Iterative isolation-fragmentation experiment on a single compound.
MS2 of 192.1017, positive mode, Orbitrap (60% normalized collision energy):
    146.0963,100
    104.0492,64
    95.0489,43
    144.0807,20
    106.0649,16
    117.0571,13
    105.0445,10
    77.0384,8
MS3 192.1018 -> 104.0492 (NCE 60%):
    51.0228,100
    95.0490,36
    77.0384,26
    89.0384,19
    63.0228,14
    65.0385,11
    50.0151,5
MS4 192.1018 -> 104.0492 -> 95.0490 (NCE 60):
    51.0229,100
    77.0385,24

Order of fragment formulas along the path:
C11H14NO2+ -(C4H8O2)-> C7H6N+
Adduct: [M+H]+
What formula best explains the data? C11H13NO2
Report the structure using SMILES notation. O=C(O)C1CCCN1c1ccccc1
